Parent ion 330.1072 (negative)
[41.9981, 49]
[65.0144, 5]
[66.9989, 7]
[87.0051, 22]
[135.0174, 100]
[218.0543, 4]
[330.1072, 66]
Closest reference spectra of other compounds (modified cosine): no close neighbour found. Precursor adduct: [M-H]-. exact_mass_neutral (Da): 331.1144. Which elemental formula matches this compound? C14H16F3N3O3. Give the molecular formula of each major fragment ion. 218.0543 C8H7F3N3O-; 135.0174 C4H2F3N2-; 41.9981 CNO-. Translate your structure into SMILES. OC(=O)C1(CNC(=O)c2cc(C(F)(F)F)nn2C2CC2)CCC1. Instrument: Orbitrap ID-X, MSn scans merged into one pseudo-MS2. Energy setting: stepped or merged NCE 20/40/45/60.
